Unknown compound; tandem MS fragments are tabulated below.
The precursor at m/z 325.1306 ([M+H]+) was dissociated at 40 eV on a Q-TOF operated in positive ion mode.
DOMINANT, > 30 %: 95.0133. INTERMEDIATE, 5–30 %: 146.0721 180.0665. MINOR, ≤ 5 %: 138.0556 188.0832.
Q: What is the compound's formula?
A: C17H16N4O3
Q: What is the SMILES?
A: O=C(c1ccco1)N1CCOCC1c1ncnn1-c1ccccc1
